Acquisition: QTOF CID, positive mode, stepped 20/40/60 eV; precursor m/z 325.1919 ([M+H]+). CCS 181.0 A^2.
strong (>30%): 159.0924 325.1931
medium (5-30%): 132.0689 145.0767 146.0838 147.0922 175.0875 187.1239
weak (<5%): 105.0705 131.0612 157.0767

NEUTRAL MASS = 324.1838
PRECURSOR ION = C20H25N2O2+
FORMULA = C20H24N2O2
RDBE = 10
SMILES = CCc1nc2ccccc2n1CC(O)COc1cc(C)ccc1C
